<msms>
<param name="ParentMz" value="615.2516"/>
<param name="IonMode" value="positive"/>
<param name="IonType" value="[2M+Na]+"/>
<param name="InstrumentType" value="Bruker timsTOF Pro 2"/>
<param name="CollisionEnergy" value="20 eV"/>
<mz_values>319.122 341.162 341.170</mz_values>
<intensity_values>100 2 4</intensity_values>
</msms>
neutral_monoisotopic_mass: 296.1307. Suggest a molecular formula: C13H20N4O2S. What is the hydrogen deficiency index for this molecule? 6.
